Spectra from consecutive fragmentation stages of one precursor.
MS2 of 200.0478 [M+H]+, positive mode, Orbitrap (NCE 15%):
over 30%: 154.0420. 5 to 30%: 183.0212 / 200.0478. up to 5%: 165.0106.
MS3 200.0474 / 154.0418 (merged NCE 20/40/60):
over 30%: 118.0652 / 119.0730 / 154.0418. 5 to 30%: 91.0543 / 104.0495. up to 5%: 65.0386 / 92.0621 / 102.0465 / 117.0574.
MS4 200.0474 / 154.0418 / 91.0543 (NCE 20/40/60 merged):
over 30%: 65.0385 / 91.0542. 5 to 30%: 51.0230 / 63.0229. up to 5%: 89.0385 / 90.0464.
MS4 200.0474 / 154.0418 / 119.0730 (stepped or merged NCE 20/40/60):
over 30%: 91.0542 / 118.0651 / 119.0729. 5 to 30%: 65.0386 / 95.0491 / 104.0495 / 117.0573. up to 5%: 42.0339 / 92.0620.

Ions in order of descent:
C9H11ClNO2+, minus CH2O2 gives C8H9ClN+, minus CH2ClN gives C7H7+
C9H11ClNO2+, minus CH2O2 gives C8H9ClN+, minus Cl gives C8H9N+
Identify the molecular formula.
C9H10ClNO2
Name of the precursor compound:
Fenclonine
Top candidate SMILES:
NC(Cc1ccc(Cl)cc1)C(=O)O
